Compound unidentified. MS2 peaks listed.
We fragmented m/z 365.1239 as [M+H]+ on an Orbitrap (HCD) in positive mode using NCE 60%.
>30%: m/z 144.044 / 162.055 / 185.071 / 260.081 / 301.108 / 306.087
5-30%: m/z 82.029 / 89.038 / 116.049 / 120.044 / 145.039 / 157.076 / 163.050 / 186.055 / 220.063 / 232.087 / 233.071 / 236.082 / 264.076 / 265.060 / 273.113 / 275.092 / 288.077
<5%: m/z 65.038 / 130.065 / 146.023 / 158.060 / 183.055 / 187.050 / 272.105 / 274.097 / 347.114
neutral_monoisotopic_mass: 364.1172. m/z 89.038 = C7H5+. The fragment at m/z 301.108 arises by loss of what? CH4O3. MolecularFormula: C19H16N4O4. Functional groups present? carboxylic acid, aniline nitrogen, benzene ring, pyrimidine. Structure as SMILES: Cc1cc(Nc2ccccc2C(=O)O)nc(Nc2cccc(C(=O)O)c2)n1.
